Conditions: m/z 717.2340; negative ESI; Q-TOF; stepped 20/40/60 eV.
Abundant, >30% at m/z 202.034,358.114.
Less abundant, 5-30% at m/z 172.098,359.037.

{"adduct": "[2M-H]-", "neutral_mass": "359.1203", "formula": "C16H22FNO5S", "smiles": "Cc1ccc(CS(=O)(=O)NCC(C(=O)O)C2CCOCC2)cc1F"}
